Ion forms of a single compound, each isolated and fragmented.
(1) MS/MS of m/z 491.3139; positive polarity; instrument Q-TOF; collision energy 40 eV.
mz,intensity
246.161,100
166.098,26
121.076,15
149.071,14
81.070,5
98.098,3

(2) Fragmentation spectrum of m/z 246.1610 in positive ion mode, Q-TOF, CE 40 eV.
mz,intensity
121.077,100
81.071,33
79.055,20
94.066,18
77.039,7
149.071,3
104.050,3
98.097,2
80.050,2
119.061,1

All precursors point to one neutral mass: 245.1533 from 491.3139 as [2M+H]+; 245.1537 from 246.1610 as [M+H]+.
Question: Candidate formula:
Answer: C14H19N3O
Question: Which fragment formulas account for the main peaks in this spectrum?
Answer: from the [2M+H]+ precursor, 246.161 C14H20N3O+, 166.098 C8H12N3O+, 149.071 C8H9N2O+, 121.076 C7H9N2+, 81.070 C6H9+
Question: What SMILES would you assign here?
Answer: O=C(NC1CC2CC2C1)C1CCc2cn[nH]c2C1
